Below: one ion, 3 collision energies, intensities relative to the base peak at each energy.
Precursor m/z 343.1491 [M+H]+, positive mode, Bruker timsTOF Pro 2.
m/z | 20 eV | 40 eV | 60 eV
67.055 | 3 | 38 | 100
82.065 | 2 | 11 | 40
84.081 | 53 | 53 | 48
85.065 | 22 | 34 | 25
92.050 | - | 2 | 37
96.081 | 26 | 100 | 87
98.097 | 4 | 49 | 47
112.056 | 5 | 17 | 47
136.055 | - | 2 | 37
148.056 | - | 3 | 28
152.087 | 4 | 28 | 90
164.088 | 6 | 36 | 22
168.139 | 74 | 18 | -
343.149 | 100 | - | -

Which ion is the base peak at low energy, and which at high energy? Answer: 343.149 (C16H24FN2O3S+) and 67.055 (C5H7+), respectively.
1. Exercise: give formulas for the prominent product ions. 164.088 C10H11FN+; 152.087 C9H11FN+; 148.056 C9H7FN+; 136.055 C8H7FN+; 112.056 C6H7FN+; 92.050 C6H6N+; 85.065 C5H9O+; 84.081 C5H10N+
2. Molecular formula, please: C16H23FN2O3S
3. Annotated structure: O=S(=O)(C1CCOCC1)N1CCC(Nc2ccccc2F)CC1
